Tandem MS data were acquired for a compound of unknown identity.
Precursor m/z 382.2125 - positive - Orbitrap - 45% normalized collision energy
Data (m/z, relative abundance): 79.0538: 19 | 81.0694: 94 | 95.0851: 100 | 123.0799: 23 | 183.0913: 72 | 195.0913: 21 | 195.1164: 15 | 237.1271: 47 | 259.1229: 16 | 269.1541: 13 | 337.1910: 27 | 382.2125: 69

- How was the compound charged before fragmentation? [M+H]+
- Give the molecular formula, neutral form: C22H27N3O3
- Structure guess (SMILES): COC(=O)CC1CCC(c2ccc(-c3nc(C(N)=O)c(C)nc3C)cc2)CC1
